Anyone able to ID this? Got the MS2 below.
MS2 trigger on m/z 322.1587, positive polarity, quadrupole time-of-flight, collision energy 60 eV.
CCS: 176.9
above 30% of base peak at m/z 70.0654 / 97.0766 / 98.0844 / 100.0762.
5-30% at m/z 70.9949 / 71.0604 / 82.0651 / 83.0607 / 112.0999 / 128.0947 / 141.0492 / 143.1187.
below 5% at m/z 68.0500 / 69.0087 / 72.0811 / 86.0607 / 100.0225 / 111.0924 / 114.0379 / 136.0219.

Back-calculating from [M+H]+, 322.1587 - 1.0073 yields a neutral mass of 321.1514 Da.
Formula: C16H23N3O2S, +1.0 ppm, RDBE 7 (one of 33 candidates at 10 ppm).
Product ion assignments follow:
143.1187 C7H15N2O+, loss of C9H9NOS
141.0492 C6H9N2S+, loss of C10H15NO2
100.0762 C5H10NO+, loss of C11H14N2OS
98.0844 C5H10N2+, loss of C11H14NO2S
97.0766 C5H9N2+, loss of C11H15NO2S
83.0607 C4H7N2+, loss of C12H17NO2S
70.0654 C4H8N+, loss of C12H16N2O2S
Everything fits 1-(3,4-dihydro-2H-1,4-benzothiazin-4-yl)-2-[4-(2-hydroxyethyl)piperazin-1-yl]ethan-1-one, C16H23N3O2S, SMILES O=C(CN1CCN(CCO)CC1)N1CCSc2ccccc21.
